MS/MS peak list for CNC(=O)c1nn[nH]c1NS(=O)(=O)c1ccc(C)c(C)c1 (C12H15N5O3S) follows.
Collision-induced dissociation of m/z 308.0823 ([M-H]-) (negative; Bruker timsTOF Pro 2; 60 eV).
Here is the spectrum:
> 30 %: 63.9620 / 105.0707 / 121.0660 / 169.0333
5–30 %: 79.9800 / 120.0824 / 145.0788 / 209.0389
